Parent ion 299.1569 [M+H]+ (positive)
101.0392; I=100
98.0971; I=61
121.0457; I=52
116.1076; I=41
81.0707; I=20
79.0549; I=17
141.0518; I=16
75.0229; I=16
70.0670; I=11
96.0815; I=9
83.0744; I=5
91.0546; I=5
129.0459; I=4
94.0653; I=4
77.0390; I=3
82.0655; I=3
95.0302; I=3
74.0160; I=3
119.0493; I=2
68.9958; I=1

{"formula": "C15H20F2N2O2", "fragments": "116.1076 C6H14NO+, 98.0971 C6H12N+, 81.0707 C6H9+", "smiles": "C1CCN(C(=O)NCCc2cc(F)ccc2F)CC1CO", "name": "N-[2-(2,5-difluorophenyl)ethyl]-3-(hydroxymethyl)piperidine-1-carboxamide", "instrument": "Bruker timsTOF Pro 2", "collision_energy": "60 eV", "ccs": "162.3"}
